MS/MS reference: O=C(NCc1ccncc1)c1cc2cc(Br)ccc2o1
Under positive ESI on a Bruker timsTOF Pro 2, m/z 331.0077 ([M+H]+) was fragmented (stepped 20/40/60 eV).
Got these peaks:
> 30 % | 80.0495 [C5H6N+] 107.0609 [C6H7N2+] 331.0081 [C15H12BrN2O2+]
5–30 % | 92.0498 [C6H6N+] 93.0577 [C6H7N+] 135.0556 [C7H7N2O+] 166.9496 [C7H4Br+] 222.9395 [C9H4BrO2+]
